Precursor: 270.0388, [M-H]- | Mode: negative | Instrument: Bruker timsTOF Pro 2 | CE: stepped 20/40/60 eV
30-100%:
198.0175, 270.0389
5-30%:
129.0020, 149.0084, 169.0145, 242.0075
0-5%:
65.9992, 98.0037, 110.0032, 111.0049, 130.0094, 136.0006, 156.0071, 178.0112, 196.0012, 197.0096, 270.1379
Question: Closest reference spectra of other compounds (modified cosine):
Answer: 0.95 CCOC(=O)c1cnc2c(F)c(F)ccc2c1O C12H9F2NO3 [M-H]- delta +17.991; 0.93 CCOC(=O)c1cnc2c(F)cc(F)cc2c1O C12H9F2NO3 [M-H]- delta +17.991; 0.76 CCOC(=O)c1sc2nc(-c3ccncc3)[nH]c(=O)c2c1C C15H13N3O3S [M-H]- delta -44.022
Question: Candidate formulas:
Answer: C12H8F3NO3 (+1.7 ppm), C9H13Cl2F2N3 (+2.3 ppm), C7H12ClF2N5S (-3.4 ppm); 30 CHNOPSFCl formulas within 10 ppm
Question: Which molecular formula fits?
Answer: C12H8F3NO3
Question: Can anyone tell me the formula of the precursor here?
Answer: C12H7F3NO3-
Question: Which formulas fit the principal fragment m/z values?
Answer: 242.0075 C10H3F3NO3-; 198.0175 C9H3F3NO-; 197.0096 C9H2F3NO-; 196.0012 C9HF3NO-; 169.0145 C8H2F3N-; 149.0084 C8HF2N-
Question: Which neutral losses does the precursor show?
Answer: C2H4 (ethylene) to 242.0075
Question: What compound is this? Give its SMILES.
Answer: CCOC(=O)c1c[nH]c2c(F)c(F)c(F)cc2c1=O
